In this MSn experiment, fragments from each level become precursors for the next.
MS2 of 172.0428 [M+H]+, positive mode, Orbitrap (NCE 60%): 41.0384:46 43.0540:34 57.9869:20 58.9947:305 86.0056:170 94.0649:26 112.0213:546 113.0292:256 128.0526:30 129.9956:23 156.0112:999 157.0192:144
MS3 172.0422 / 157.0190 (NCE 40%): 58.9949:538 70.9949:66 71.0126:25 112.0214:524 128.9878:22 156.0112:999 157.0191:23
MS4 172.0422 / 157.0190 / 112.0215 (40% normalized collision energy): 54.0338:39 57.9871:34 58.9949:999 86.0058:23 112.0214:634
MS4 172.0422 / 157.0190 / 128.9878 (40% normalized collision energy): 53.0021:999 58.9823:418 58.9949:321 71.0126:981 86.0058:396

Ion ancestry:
C7H10NO2S+, minus CH3 gives C6H7NO2S+, minus CHO2 gives C5H6NS+
C7H10NO2S+, minus CH3 gives C6H7NO2S+, minus C2H4 gives C4H3NO2S+
Formula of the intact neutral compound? C7H9NO2S. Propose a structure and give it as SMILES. OC(=O)c1cnc(C(C)C)s1.
